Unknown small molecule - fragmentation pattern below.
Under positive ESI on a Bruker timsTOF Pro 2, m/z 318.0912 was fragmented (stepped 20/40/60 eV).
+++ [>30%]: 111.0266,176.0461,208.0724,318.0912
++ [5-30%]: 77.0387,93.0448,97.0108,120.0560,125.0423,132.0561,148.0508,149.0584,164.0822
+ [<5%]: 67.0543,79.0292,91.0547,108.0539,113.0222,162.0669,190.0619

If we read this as [M+H]+, the neutral should be 318.0912 - 1.0073 = 317.0839 Da.
Accurate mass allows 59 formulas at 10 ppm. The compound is C15H15N3O3S (+1.6 ppm, 10 rings plus double bonds).
Assigned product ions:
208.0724 C9H10N3O3+, loss of C6H6S
176.0461 C8H6N3O2+, loss of C7H10OS
132.0561 C7H6N3+, loss of C8H10O3S
120.0560 C6H6N3+, loss of C9H10O3S
111.0266 C6H7S+, loss of C9H9N3O3
Formula C15H15N3O3S - structure COc1c(C(=O)OCCc2ccsc2)cnc2c1cnn2C.
